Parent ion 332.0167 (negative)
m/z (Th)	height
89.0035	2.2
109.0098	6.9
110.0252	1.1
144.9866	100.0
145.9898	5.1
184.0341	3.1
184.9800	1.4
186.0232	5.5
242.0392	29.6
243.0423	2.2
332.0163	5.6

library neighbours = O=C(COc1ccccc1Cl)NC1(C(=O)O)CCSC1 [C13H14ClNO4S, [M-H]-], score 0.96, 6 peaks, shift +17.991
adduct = [M-H]-
formula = C13H13ClFNO4S
precursor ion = C13H12ClFNO4S-
smiles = O=C(COc1ccc(F)cc1Cl)NC1(C(=O)O)CCSC1
instrument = Bruker timsTOF Pro 2
collision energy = stepped 20/40/60 eV
ccs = 172.4
